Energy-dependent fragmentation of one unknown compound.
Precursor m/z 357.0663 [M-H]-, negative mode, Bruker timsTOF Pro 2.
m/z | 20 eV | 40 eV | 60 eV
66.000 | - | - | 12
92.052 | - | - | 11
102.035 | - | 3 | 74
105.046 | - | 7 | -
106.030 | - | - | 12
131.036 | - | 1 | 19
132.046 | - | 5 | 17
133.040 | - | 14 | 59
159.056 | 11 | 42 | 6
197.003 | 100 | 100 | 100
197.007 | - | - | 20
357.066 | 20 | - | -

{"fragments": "197.003 C7H5N2O3S-, 159.056 C9H7N2O-, 132.046 C8H6NO-, 102.035 C7H4N-, 92.052 C6H6N-", "formula": "C16H14N4O4S", "smiles": "NS(=O)(=O)c1ccc(NC(=O)Cc2n[nH]c(=O)c3ccccc23)cc1"}
